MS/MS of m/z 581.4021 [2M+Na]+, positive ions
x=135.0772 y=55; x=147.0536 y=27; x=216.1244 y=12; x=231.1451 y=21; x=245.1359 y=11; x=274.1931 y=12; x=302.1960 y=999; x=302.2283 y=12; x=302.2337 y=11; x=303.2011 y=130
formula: C14H25N5O
precursor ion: C28H50N10NaO2+
smiles: n1(CCCN)cc(C(=O)NCCC2CCCCC2)nn1
name: 1-(3-aminopropyl)-N-(2-cyclohexylethyl)-1H-1,2,3-triazole-4-carboxamide
instrument: Bruker timsTOF Pro 2
collision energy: 60 eV
ccs: 267.6
